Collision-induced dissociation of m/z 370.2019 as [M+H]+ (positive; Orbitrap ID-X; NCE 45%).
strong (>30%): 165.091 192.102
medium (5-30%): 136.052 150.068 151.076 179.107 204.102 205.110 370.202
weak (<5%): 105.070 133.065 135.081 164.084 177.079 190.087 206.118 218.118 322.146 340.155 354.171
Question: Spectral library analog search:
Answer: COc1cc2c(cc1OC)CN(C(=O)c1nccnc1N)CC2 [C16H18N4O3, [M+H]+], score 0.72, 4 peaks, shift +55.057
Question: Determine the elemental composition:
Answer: C22H27NO4
Question: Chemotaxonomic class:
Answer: Alkaloids and derivatives / Protoberberine alkaloids and derivatives
Question: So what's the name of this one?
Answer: Corydaline
Question: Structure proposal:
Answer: COc1cc2c(cc1OC)C1C(C)c3ccc(OC)c(OC)c3CN1CC2
